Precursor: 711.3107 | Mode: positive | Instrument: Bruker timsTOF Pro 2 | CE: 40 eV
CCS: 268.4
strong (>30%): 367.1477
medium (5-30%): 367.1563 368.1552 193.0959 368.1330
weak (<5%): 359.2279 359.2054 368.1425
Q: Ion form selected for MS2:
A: [2M+Na]+
Q: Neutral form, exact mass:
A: 344.1597
Q: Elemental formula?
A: C16H20N6O3
Q: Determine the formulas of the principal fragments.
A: 193.0959 C8H14N2NaO2+
Q: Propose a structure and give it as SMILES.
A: C(C)N1CCN(C(=O)c2ccnc3c(C(N)=O)cnn23)C(C)(C)C1=O
Q: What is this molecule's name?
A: 7-(4-ethyl-2,2-dimethyl-3-oxopiperazine-1-carbonyl)pyrazolo[1,5-a]pyrimidine-3-carboxamide
